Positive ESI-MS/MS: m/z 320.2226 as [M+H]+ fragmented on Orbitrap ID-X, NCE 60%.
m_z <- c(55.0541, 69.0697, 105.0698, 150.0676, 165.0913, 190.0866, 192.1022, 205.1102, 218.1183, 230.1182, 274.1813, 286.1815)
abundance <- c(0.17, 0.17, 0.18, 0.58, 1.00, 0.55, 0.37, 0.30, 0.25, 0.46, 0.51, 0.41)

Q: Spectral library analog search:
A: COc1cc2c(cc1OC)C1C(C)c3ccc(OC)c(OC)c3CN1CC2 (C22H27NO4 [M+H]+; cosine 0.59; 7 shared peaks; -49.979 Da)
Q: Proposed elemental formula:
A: C19H29NO3
Q: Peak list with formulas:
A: 190.0866 C11H12NO2+; 165.0913 C10H13O2+; 150.0676 C9H10O2+
Q: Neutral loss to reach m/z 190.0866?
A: C8H18O
Q: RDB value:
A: 6
Q: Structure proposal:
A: COc1cc2c(cc1OC)C1CC(O)C(CC(C)C)CN1CC2
